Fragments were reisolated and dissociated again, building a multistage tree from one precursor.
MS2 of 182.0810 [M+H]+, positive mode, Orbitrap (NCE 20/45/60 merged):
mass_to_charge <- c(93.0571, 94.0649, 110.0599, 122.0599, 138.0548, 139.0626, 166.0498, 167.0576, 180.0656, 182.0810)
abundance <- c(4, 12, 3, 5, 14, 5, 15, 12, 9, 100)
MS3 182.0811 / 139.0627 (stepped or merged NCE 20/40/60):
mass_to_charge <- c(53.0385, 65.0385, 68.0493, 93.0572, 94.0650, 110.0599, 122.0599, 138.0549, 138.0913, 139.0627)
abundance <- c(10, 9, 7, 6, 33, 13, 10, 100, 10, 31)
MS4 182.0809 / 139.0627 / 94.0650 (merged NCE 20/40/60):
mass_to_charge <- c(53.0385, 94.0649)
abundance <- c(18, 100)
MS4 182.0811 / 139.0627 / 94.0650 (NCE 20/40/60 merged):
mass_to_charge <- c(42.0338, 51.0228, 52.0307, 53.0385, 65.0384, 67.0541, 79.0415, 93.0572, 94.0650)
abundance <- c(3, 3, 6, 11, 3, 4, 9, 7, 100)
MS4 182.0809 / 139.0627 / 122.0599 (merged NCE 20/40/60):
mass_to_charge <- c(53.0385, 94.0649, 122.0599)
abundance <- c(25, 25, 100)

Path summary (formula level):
C9H12NO3+, minus C2H3O gives C7H9NO2+, minus CHO2 gives C6H8N+
C9H12NO3+, minus C2H3O gives C7H9NO2+, minus CHO2 gives C6H8N+
C9H12NO3+, minus C2H3O gives C7H9NO2+, minus HO gives C7H8NO+
Composition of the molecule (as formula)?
C9H11NO3
Output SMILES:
CCc1cc(C(=O)O)cn(C)c1=O
Which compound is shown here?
5-ethyl-1-methyl-6-oxo-1,6-dihydropyridine-3-carboxylic acid
